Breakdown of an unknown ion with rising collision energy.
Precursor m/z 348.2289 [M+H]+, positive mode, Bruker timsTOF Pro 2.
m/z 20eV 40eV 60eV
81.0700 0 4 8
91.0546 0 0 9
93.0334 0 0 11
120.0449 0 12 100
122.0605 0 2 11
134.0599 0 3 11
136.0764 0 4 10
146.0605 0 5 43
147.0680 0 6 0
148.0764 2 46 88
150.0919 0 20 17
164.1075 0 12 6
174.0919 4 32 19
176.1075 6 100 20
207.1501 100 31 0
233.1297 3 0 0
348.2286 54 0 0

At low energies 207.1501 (C12H19N2O+) dominates the spectrum; 120.0449 (C7H6NO+) does so at high energies.
fragments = 207.1501 C12H19N2O+; 176.1075 C11H14NO+; 174.0919 C11H12NO+; 164.1075 C10H14NO+; 150.0919 C9H12NO+; 148.0764 C9H10NO+; 146.0605 C9H8NO+; 134.0599 C8H8NO+
formula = C19H29N3O3
smiles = CCN1CC(CN(C)C(=O)NC2CCC(O)CC2)Oc2ccccc21
